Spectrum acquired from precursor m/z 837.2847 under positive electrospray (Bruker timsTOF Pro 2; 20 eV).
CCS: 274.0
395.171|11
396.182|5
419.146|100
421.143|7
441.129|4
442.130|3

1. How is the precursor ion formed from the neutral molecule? [2M+H]+
2. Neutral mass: 418.1385
3. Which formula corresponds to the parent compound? C21H26N2O3S2
